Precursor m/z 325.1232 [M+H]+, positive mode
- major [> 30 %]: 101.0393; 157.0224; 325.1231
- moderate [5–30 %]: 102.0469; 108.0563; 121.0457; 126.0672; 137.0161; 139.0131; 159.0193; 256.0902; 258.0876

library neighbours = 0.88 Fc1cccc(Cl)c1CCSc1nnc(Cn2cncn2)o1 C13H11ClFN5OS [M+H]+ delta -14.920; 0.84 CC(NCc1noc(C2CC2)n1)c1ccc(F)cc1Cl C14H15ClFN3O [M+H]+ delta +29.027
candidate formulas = C14H25ClO4S (-0.9 ppm), C15H18ClFN4O (+1.9 ppm), C13H17FN6OS (-2.9 ppm), C9H21N6O3PS (+8.0 ppm), C13H20N6S2 (-9.8 ppm); 57 CHNOPSFCl formulas within 10 ppm
formula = C15H18ClFN4O
precursor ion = C15H19ClFN4O+
rdbe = 8
groups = tertiary amine, benzene ring, morpholine, aryl fluoride, aryl chloride
smiles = Fc1cccc(Cl)c1CCN1CCOC(Cn2cncn2)C1
instrument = Bruker timsTOF Pro 2
collision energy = stepped 20/40/60 eV
ccs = 169.2
